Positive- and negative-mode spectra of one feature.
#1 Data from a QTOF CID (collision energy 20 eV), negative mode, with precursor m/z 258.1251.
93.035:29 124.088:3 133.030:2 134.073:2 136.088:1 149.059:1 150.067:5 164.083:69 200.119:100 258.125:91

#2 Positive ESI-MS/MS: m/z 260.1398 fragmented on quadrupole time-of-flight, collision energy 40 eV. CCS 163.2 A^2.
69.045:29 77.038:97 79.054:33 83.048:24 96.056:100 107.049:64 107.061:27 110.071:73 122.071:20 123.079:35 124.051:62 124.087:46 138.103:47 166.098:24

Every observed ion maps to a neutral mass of 259.1324 from 258.1251 as [M-H]-, 259.1325 from 260.1398 as [M+H]+.
Q: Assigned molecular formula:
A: C14H17N3O2
Q: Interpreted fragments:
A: from the [M-H]- precursor, 200.119 C12H14N3-; 164.083 C8H10N3O-; 150.067 C7H8N3O-; 124.088 C6H10N3-; 93.035 C6H5O-
Q: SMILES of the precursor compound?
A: CC(C)c1c[nH]nc1NC(=O)COc1ccccc1
